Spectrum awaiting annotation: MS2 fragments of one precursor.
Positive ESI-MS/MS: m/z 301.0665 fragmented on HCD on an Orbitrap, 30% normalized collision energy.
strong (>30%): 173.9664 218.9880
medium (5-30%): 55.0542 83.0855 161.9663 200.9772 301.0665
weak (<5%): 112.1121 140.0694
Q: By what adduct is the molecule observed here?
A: [M+H]+
Q: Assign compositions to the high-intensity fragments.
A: 218.9880 C5H8BrN4O+, 173.9664 C4H5BrN3+, 83.0855 C6H11+
Q: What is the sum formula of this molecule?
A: C11H17BrN4O
Q: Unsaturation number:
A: 5
Q: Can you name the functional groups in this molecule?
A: amide, aniline nitrogen, pyrazole, aryl bromide
Q: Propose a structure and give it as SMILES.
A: Nc1nn(CC(=O)NC2CCCCC2)cc1Br
